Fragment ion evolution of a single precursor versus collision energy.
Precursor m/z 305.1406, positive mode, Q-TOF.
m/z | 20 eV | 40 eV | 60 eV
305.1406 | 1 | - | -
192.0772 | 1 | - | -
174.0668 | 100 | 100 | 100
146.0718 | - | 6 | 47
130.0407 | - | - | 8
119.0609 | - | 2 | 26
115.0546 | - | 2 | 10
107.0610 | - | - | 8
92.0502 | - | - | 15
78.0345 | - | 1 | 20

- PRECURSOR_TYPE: [M+H]+
- Assigned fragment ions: 174.0668 C9H8N3O+; 146.0718 C8H8N3+; 115.0546 C9H7+
- Determine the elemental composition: C18H16N4O
- Write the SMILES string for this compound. c1(C#C)cccc(CNC(=O)c2cnn3c(C)cc(C)nc23)c1
